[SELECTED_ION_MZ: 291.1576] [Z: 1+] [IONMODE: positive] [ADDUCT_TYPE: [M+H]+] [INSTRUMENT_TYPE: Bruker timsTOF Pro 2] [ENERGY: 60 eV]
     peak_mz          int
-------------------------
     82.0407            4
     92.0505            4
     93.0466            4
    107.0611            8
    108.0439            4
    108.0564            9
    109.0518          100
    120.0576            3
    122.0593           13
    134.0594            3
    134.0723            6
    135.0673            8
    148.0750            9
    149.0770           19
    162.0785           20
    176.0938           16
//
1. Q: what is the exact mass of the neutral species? 290.1491
2. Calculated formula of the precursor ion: C13H19N6O2+
3. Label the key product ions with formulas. 176.0938 C8H10N5+; 162.0785 C7H8N5+; 122.0593 C7H8NO+
4. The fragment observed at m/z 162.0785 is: C7H8N5+
5. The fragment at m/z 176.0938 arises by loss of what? C5H9NO2
6. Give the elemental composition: C13H18N6O2
7. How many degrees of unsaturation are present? 8
8. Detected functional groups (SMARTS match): amide, aniline nitrogen, morpholine, pyrimidine
9. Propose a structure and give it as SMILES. CC(=O)NCC1CN(c2cc(C)nc3ncnn23)CCO1
